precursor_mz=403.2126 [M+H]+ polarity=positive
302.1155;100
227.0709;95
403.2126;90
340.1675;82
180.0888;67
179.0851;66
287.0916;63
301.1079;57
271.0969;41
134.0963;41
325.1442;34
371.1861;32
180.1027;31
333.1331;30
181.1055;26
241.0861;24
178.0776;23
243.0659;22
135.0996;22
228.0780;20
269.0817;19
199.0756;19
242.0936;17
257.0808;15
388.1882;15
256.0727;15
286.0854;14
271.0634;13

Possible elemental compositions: C23H30O6 (+2.7 ppm), C18H32Cl2N6 (-3.1 ppm), C14H35N4O5PS (-3.1 ppm), C17H31FN6S2 (+4.4 ppm), C22H31N2O3P (-4.7 ppm); 45 CHNOPSFCl formulas within 5 ppm. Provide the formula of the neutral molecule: C23H30O6. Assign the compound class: Phenylpropanoids and polyketides > Tannins > Hydrolyzable tannins. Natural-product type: Shikimates and Phenylpropanoids > Lignans > Dibenzocyclooctadienes lignans. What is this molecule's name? Schisanhenol. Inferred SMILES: COc1cc2c(c(O)c1OC)-c1c(cc(OC)c(OC)c1OC)CC(C)C(C)C2. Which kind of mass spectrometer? Orbitrap ID-X. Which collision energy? merged NCE 20/30/60.
